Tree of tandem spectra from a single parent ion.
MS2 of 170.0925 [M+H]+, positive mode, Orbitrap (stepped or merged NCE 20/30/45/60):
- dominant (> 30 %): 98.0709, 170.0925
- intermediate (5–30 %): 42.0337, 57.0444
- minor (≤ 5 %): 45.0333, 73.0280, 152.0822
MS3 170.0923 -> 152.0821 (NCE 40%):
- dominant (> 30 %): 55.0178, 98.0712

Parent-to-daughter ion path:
C7H12N3O2+ -(H2O)-> C7H10N3O+
1. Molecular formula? C7H11N3O2
2. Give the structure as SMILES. Cc1nc(C)n(CCC(=O)O)n1
